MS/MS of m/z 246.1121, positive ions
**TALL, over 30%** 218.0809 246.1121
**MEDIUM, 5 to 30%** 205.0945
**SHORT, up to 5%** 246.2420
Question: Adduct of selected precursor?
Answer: [M+NH4]+
Question: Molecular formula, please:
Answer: C14H12O3
Question: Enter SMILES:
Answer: O=C(O)C1COc2ccc3ccccc3c2C1
Question: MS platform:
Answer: Orbitrap ID-X
Question: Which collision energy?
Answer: 20% (normalized)
